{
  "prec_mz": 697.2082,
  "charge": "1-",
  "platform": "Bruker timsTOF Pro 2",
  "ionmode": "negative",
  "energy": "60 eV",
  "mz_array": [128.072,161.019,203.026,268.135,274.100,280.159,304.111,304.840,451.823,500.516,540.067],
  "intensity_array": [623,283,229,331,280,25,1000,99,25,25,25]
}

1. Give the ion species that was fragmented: [2M-H]-
2. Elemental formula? C18H20ClNO4
3. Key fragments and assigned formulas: 304.111 C17H19ClNO2-, 268.135 C17H18NO2-, 128.072 C6H10NO2-
4. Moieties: carboxylic acid, amide, benzene ring, aryl chloride
5. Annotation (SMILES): O=C(O)CN(C(=O)C1C2Cc3c(Cl)cccc3C21)C1CCOCC1
